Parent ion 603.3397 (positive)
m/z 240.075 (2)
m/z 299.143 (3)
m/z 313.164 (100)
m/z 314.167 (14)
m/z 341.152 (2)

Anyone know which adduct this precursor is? [2M+Na]+
Molecular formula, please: C15H22N4O2
Double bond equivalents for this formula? 7
Moieties: amide; nitrile
Canonical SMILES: CCc1nn(CC(=O)N(CC)CC)c(=O)c(C#N)c1CC
Which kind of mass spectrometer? Bruker timsTOF Pro 2
Which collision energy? 60 eV
CCS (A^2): 240.7
